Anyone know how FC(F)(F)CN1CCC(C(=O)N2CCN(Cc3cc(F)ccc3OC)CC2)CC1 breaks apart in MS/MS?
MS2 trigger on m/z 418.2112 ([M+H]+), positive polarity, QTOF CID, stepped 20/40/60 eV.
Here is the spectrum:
83.0294 8 C5H4F+
91.0549 2
109.0454 81 C7H6F+
111.0609 13 C7H8F+
137.0509 2
138.0528 2 C5H7F3N+
139.0559 100 C8H8FO+
164.0689 4 C7H9F3N+
166.0843 20 C7H11F3N+
176.0683 6 C8H9F3N+
194.0793 46 C8H11F3NO+
278.1478 3 C12H19F3N3O+
418.2122 100 C20H28F4N3O2+
